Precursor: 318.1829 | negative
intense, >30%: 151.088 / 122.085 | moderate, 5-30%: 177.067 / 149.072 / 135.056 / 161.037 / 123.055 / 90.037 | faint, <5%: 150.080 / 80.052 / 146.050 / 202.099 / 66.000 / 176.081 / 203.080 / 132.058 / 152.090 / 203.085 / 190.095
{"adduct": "[M-H]-", "formula": "C17H25N3O3", "smiles": "Cc1nc(C(C)C)[nH]c(=O)c1C(=O)N1CCOC2(CCCC2)C1", "instrument": "Bruker timsTOF Pro 2", "collision_energy": "60 eV", "ccs": "256.1"}
